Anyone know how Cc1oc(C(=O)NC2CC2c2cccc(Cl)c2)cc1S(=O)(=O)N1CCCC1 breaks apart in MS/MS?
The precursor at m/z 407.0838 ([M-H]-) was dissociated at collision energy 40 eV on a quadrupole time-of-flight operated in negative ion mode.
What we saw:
65.003,0.060 [C4HO-]
80.028,0.247
143.989,0.485
192.021,0.312 [C10H7ClNO-]
192.027,0.046
214.055,1.000 [C9H12NO3S-]
